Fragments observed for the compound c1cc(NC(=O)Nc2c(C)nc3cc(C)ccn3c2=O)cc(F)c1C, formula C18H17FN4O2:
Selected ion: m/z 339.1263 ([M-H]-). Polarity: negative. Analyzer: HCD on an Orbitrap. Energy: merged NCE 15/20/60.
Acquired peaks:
107.0608 (12), 124.0563 (29, C7H7FN-), 131.0608 (4, C8H7N2-), 133.0763 (3, C8H9N2-), 187.0739 (2, C10H9N3O-), 188.0824 (100, C10H10N3O-), 214.0617 (42, C11H8N3O2-), 339.1254 (8, C18H16FN4O2-)
